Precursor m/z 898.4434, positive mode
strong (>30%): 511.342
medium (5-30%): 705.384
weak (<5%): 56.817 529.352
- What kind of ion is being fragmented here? [M+NH4]+
- If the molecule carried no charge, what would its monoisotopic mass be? 880.4093
- Elemental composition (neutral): C44H64O18
- Is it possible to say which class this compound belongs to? Terpene glycosides
- Structural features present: carboxylic acid, ester, ketone, alcohol, glycoside
- SMILES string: C1(O)C(C(=O)O)OC(OC2CCC3(C)C(CCC4(C)C3C(=O)C=C3C5CC(C)(C(=O)O)CC(OC(C)=O)C5(C)CCC34C)C2(C)C)C(OC2OC(C(=O)O)C(O)C(O)C2O)C1O
- Proper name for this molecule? 22-Acetoxyglycyrrhizin
- MS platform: Orbitrap ID-X
- Energy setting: NCE 15
